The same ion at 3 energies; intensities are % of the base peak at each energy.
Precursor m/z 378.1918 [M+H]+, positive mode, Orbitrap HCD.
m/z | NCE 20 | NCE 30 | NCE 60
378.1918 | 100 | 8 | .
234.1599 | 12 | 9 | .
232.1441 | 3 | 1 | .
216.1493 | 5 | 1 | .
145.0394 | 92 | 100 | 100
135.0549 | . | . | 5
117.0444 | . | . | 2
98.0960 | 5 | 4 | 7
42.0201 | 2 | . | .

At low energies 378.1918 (C21H24N5O2+) dominates the spectrum; 145.0394 (C8H5N2O+) does so at high energies.
{"formula": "C21H23N5O2", "smiles": "n1c2c(cc(=O)n1CC1CCN(C(=O)c3ccc4nc[nH]c4c3)CC1)CCC2"}
